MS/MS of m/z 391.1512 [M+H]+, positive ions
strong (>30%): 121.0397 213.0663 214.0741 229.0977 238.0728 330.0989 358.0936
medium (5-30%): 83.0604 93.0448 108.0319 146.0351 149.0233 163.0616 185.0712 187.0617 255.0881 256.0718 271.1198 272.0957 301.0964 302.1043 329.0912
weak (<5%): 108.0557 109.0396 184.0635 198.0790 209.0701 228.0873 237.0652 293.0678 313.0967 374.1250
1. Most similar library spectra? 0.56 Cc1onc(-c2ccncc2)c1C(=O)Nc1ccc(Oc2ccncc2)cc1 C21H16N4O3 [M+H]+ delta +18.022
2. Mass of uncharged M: 390.1440
3. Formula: C20H18N6O3
4. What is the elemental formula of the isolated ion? C20H19N6O3+
5. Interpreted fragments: 358.0936 C19H12N5O3+; 330.0989 C18H12N5O2+; 255.0881 C13H11N4O2+; 238.0728 C12H8N5O+; 121.0397 C6H5N2O+
6. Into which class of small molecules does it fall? Diazines / Pyrimidines and pyrimidine derivatives
7. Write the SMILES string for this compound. COc1ccc(-c2cc3nccn3c(Nc3ncccc3C(N)=O)n2)cc1OC
8. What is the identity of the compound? BAY 61-3606
9. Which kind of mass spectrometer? Orbitrap ID-X
10. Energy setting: NCE 60%
